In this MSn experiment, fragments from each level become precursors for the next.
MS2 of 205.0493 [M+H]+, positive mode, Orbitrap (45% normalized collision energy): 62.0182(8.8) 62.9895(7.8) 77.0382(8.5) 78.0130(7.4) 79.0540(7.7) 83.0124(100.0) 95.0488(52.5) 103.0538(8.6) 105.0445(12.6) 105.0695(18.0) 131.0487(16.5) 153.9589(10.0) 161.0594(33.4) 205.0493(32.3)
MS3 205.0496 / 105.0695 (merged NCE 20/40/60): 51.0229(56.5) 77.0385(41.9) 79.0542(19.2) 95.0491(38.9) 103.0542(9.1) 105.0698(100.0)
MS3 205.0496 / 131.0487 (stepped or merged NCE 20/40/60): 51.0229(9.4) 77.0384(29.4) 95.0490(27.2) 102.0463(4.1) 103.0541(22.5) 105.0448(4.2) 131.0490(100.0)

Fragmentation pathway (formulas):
C11H9O4+, minus C2H2O3 gives C9H7O+
Question: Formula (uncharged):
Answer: C11H8O4
Question: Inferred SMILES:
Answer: c1(C(=O)O)oc2ccccc2c(=O)c1C
